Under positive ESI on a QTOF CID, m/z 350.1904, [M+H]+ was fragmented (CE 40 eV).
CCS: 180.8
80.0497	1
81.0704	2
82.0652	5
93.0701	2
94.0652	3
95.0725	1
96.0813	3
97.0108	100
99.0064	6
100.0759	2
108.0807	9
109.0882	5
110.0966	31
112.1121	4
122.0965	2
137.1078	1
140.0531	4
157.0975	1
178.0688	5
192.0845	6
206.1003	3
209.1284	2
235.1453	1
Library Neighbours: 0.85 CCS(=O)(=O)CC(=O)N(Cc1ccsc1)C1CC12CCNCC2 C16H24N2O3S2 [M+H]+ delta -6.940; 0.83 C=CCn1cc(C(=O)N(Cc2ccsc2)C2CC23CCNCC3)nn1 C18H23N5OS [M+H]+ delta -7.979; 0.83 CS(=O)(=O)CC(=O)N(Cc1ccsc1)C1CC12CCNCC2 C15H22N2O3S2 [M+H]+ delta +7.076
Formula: C18H27N3O2S
Fragments: 110.0966 C7H12N+, 108.0807 C7H10N+, 97.0108 C5H5S+
Groups: amide, secondary amine, tertiary amine, piperidine, morpholine, thiophene
Smiles: O=C(CN(Cc1ccsc1)C1CC12CCNCC2)N1CCOCC1
